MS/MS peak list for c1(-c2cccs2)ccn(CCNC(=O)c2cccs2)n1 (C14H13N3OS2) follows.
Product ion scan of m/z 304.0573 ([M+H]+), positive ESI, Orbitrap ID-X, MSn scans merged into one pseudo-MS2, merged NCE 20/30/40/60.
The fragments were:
82.9949 9 C4H3S+
110.9898 100 C5H3OS+
154.0320 91 C7H8NOS+
304.0576 5 C14H14N3OS2+
